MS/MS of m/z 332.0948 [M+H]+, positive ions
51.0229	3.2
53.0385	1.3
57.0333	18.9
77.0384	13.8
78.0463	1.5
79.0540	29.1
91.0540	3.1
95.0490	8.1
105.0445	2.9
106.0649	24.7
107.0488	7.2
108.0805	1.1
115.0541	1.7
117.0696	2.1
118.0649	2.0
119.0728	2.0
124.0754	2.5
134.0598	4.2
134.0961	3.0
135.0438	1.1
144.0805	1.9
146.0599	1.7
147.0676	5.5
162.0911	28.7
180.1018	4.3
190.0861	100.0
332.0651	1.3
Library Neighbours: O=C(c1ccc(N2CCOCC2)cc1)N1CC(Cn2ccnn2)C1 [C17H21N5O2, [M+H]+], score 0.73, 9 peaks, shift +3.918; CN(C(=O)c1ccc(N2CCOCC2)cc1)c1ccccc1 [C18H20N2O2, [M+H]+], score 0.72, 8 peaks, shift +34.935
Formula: C17H17NO4S
Rdbe: 10
Smiles: C(=O)(CC)Nc1cc(C(=O)OCC(=O)c2cccs2)ccc1C
Instrument: Orbitrap ID-X, MSn scans merged into one pseudo-MS2
Collision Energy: merged NCE 15/20/40/60
